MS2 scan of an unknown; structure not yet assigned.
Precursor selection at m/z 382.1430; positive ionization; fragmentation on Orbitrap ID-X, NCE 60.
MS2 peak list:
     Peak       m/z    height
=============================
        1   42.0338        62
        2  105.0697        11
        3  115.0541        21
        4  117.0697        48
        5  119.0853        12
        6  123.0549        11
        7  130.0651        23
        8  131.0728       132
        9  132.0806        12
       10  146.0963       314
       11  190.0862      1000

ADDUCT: [M+H]+
FORMULA: C17H23N3O5S
SMILES: c1ccc2c(c1)C(C(=O)N1CCN(S(C)(=O)=O)CC1)N(C(=O)OC)CC2
